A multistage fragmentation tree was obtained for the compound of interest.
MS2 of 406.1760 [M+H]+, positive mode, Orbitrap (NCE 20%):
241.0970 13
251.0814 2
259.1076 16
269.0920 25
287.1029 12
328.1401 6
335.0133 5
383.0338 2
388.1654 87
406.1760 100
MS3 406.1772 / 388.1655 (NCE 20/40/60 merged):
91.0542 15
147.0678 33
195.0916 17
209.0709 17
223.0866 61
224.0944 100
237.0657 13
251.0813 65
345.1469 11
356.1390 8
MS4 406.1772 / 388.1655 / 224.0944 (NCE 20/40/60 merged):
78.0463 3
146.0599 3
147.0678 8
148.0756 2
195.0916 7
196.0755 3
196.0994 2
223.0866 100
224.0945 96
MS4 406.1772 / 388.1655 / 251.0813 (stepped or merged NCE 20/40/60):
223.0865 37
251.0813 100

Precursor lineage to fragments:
C23H24N3O4+, minus H2O gives C23H22N3O3+, minus C9H10NO2 gives C14H12N2O+
C23H24N3O4+, minus H2O gives C23H22N3O3+, minus C8H11NO gives C15H11N2O2+
Which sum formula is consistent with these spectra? C23H23N3O4
Structure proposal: COc1ccc(C)cc1NC(=O)c1ccc(C(=O)Nc2cc(C)ccc2OC)nc1
